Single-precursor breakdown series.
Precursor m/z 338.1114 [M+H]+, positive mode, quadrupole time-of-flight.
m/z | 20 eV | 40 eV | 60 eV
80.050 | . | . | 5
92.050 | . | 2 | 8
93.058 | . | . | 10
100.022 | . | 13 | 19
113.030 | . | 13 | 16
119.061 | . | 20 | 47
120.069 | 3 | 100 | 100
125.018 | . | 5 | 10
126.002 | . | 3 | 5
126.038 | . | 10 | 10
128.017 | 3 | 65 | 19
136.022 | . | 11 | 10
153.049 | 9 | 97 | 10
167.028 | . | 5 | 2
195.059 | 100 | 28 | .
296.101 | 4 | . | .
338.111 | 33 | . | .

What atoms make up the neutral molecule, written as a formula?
C14H19N5OS2
Suggested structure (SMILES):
CC(=O)N(c1nc(CSc2nncn2C(C)C)cs1)C1CC1
